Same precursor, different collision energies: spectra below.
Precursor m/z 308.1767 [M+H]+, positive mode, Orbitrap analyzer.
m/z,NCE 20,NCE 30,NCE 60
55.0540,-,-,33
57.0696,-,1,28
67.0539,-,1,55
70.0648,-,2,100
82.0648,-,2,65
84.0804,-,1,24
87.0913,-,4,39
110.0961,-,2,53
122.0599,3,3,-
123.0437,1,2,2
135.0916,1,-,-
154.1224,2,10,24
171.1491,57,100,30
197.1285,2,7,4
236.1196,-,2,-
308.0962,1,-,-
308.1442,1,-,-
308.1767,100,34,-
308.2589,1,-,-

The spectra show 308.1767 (C16H23FN3O2+) as the strongest signal at low energy, with 70.0648 (C4H8N+) taking its place at high energy.
{"formula": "C16H22FN3O2", "smiles": "O=C(Nc1ccccc1F)NC1CCN(C2CCOCC2)C1", "name": "1-(2-Fluorophenyl)-3-[1-(oxan-4-yl)pyrrolidin-3-yl]urea"}
